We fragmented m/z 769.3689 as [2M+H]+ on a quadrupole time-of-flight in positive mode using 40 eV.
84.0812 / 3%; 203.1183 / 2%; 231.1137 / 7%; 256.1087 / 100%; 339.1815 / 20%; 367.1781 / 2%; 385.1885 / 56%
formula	C20H24N4O4
diagnostic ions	84.0812 = tetrahydropyridinium (piperidine type)
groups	carboxylic acid, amide, benzene ring, piperidine, pyrazole
smiles	CC(C)n1ccc(C(=O)Nc2cccc(C(=O)N3CCCCC3C(=O)O)c2)n1
